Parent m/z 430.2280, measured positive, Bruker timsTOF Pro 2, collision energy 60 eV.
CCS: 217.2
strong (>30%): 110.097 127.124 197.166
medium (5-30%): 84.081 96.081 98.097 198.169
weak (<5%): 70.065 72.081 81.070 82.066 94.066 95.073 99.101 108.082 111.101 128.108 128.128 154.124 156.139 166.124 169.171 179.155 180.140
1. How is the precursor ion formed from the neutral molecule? [M+H]+
2. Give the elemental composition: C22H31N5O2S
3. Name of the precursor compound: N-(4-ethylphenyl)-5-({3-[(2-methylpropanamido)methyl]piperidin-1-yl}methyl)-1,3,4-thiadiazole-2-carboxamide
4. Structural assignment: CCc1ccc(NC(=O)c2nnc(CN3CCCC(CNC(=O)C(C)C)C3)s2)cc1
